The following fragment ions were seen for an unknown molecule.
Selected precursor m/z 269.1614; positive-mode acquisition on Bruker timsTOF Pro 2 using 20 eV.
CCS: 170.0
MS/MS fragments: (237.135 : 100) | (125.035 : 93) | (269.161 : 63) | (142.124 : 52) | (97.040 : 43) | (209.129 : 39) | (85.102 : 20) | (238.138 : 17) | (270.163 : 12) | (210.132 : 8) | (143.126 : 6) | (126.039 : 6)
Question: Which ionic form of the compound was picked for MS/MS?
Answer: [M+H]+
Question: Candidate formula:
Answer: C12H20N4O3
Question: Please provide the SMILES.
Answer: COC(=O)c1cn(CC(=O)NC(C)C(C)(C)C)nn1
Question: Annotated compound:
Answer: methyl 1-{[(3,3-dimethylbutan-2-yl)carbamoyl]methyl}-1H-1,2,3-triazole-4-carboxylate
